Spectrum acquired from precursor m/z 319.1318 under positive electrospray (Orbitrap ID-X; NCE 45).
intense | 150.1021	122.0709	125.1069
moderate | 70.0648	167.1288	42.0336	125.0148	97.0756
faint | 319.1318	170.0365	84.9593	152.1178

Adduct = [M+H]+
Formula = C16H19ClN4O
Smiles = C(=O)(Cc1ccc(Cl)cc1)NN=Cc1c(C)nn(CC)c1C
